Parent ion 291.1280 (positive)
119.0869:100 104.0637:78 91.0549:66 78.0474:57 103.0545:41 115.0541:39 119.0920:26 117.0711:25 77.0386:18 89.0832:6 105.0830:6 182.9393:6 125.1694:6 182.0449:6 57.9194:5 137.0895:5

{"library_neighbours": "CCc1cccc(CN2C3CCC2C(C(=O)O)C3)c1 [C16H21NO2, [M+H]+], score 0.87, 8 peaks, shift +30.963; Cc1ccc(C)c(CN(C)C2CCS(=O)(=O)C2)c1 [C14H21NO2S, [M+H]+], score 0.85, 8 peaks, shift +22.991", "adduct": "[M+H]+", "formula": "C14H18N4OS", "precursor_ion": "C14H19N4OS+", "fragments": "119.0869 C9H11+, 117.0711 C9H9+, 104.0637 C8H8+, 103.0545 C8H7+, 91.0549 C7H7+", "smiles": "c1cc(C)cc(CSc2nnc(C)n2CC(N)=O)c1C", "instrument": "Bruker timsTOF Pro 2", "collision_energy": "60 eV"}
